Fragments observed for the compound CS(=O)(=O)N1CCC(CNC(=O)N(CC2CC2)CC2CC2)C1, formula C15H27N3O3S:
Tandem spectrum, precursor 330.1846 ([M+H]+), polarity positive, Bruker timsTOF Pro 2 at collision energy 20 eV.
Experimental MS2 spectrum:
{98.0606, 0.155}[C5H8NO+] {124.1125, 0.164}[C8H14N+] {126.1282, 0.174}[C8H16N+] {152.1074, 0.510}[C9H14NO+] {179.0854, 0.257} {233.1328, 0.144} {276.1383, 0.186}[C11H22N3O3S+] {330.1850, 1.000}[C15H28N3O3S+]
